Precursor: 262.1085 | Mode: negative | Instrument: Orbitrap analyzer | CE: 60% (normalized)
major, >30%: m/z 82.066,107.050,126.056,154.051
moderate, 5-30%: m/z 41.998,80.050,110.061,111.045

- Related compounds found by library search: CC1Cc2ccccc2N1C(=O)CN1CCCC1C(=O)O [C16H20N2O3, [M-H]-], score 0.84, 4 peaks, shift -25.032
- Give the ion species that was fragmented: [M-H]-
- Possible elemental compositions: C14H17NO4 (+0.1 ppm), C12H19F2NOS (+0.9 ppm), C9H18ClN5O2 (+3.3 ppm), C8H18N5O3P (+4.0 ppm), C7H14F5N5 (-4.4 ppm); 7 CHNOPSFCl formulas within 5 ppm
- Deduce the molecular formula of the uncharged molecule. C14H17NO4
- Which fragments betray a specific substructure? 41.998 = cyanate
- Top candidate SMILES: c1cccc(COC(=O)N2CCCCC2C(=O)O)c1
- Exam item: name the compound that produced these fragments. (S)-1-N-Cbz-Pipecolinic acid
